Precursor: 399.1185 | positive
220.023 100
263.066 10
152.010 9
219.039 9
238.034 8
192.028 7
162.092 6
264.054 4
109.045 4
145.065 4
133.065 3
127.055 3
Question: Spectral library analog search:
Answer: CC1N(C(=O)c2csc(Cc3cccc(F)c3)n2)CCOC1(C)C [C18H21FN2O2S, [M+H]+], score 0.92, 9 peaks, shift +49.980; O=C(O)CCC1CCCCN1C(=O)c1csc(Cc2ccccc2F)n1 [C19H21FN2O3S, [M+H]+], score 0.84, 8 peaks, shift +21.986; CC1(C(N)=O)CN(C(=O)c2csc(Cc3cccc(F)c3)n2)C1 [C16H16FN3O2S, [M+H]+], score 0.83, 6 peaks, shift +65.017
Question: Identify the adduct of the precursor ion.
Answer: [M+H]+
Question: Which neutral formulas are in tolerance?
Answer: C21H19FN2O3S (+3.0 ppm), C16H20ClFN6OS (+5.1 ppm), C16H23ClF3N2O2P (-6.4 ppm); 187 CHNOPSFCl formulas within 10 ppm
Question: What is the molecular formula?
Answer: C21H19FN2O3S
Question: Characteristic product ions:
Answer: 109.045 = fluorobenzyl
Question: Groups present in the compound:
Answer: amide; phenol; benzene ring; morpholine; thiazole; aryl fluoride
Question: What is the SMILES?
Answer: c1(C2CN(C(=O)c3csc(Cc4ccccc4F)n3)CCO2)cccc(O)c1
Question: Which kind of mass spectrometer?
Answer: Bruker timsTOF Pro 2
Question: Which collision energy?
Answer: 40 eV
Question: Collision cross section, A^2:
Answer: 195.1
